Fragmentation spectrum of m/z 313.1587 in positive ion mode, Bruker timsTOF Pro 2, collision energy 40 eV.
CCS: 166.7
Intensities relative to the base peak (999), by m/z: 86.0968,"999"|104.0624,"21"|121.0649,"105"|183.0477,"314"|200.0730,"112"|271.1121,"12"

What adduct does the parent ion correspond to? [M+H]+
Monoisotopic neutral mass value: 312.1508
What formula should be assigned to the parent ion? C15H25N2O3S+
Identify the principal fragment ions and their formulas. 200.0730 C9H14NO2S+, 183.0477 C9H11O2S+, 86.0968 C5H12N+
What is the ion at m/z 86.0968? C5H12N+
Neutral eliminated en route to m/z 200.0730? C6H11NO
What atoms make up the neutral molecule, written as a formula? C15H24N2O3S
How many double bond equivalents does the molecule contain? 5
Structural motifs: amide; tertiary amine; benzene ring
Putative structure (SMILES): CC(C)N(C)CC(=O)NCCc1ccc(S(C)(=O)=O)cc1
